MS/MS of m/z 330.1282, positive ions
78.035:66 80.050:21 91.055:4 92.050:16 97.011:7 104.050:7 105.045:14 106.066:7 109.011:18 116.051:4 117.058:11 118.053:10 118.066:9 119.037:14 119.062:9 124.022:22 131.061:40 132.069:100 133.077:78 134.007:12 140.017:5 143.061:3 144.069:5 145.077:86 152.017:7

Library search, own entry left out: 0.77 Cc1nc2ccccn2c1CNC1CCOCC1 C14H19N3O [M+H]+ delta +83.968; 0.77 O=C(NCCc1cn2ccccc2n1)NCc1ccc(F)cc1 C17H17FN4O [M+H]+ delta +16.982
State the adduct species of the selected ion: [M+H]+
Possible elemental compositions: C12H14F3N7O (-0.8 ppm), C11H18F3N3O5 (+3.2 ppm), C17H19N3O2S (+3.4 ppm), C19H17F2NO2 (-5.5 ppm); 52 CHNOPSFCl formulas within 10 ppm
Which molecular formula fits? C17H19N3O2S
MS2 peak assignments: 145.077 C9H9N2+, 133.077 C8H9N2+, 132.069 C8H8N2+
Which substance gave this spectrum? 2-(ethanesulfonyl)-N-(2-{imidazo[1,2-a]pyridin-2-yl}ethyl)aniline
Q: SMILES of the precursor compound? c1(S(=O)(=O)CC)ccccc1NCCc1cn2ccccc2n1
Instrument: Bruker timsTOF Pro 2
CE: 60 eV
